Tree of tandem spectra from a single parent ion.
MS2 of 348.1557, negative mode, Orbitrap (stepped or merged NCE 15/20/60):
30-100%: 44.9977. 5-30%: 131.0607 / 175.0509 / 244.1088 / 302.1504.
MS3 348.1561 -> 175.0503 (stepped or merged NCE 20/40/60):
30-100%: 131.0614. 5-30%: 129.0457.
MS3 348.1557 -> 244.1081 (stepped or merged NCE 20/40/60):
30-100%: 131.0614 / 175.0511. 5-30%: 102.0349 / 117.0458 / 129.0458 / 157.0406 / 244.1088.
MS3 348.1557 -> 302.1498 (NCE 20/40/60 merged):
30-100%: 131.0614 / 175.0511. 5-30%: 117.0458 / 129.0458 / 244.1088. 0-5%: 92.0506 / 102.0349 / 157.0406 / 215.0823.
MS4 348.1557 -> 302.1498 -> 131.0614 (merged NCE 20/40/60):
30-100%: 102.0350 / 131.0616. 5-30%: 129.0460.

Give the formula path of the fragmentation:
C17H22N3O5- -(C4H8O3)-> C13H14N3O2-
C17H22N3O5- -(CH2O2)-> C16H20N3O3- -(C8H13NO3)-> C8H7N2-
adduct	[M+HCOO]-
formula	C16H21N3O3
smiles	CCC(O)c1nc2ccccc2n1CC(=O)N1CCOCC1
name	2-[2-(1-hydroxypropyl)-1H-benzimidazol-1-yl]-1-(morpholin-4-yl)ethanone
